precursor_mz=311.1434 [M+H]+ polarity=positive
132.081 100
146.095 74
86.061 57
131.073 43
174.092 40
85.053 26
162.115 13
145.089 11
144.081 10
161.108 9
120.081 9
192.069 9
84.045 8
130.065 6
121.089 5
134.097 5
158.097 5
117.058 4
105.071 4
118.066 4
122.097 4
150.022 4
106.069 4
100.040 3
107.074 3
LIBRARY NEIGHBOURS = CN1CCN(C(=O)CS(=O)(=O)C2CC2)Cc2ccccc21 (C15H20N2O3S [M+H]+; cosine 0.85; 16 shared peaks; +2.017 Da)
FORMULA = C15H22N2O3S
SMILES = CC(C)S(=O)(=O)CC(=O)N1CCN(C)c2ccccc2C1
NAME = 1-(1-methyl-2,3,4,5-tetrahydro-1H-1,4-benzodiazepin-4-yl)-2-(propane-2-sulfonyl)ethan-1-one
INSTRUMENT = Bruker timsTOF Pro 2
COLLISION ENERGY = 40 eV
CCS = 166.4
